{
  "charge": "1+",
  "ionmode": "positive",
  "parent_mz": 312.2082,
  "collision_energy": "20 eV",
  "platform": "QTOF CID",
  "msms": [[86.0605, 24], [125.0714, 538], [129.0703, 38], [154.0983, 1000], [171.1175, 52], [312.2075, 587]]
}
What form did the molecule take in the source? [M+H]+. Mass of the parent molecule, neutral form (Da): 311.1998. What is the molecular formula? C19H25N3O. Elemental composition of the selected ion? C19H26N3O+. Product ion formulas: 171.1175 C13H15+, 154.0983 C7H12N3O+, 125.0714 C6H9N2O+. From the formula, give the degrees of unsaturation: 9. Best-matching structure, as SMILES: OC(CN1CC2CCCCC21c1ccccc1)Cn1cccn1. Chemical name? 1-{6-phenyl-7-azabicyclo[4.2.0]octan-7-yl}-3-(1H-pyrazol-1-yl)propan-2-ol.
